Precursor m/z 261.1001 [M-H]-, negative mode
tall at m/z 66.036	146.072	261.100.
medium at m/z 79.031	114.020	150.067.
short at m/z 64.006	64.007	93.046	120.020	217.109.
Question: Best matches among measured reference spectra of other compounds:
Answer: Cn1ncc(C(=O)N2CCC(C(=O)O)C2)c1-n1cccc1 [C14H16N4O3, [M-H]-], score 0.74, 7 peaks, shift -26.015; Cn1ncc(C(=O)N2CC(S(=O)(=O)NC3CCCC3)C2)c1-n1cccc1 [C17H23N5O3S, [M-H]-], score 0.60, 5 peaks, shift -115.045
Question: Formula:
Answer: C12H14N4O3
Question: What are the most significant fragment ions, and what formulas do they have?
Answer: 146.072 C8H8N3-; 114.020 C4H4NO3-; 66.036 C4H4N-
Question: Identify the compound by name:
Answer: (2R)-2-{[1-methyl-5-(1H-pyrrol-1-yl)-1H-pyrazol-4-yl]formamido}propanoic acid
Question: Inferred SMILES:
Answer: CC(NC(=O)c1cnn(C)c1-n1cccc1)C(=O)O
Question: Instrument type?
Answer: Bruker timsTOF Pro 2
Question: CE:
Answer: 20/40/60 eV combined
Question: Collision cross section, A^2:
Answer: 165.0
